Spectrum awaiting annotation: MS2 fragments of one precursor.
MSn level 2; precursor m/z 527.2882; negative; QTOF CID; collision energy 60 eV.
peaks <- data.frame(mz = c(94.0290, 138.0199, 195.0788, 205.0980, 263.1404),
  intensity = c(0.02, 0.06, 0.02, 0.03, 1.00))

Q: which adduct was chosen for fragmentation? [2M-H]-
What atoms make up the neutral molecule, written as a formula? C14H20N2O3
Which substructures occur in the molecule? amide; pyridine
Molecular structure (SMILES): CC(C)C1CN(C(=O)c2cncc(O)c2)CCCO1
Structure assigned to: 5-[2-(propan-2-yl)-1,4-oxazepane-4-carbonyl]pyridin-3-ol
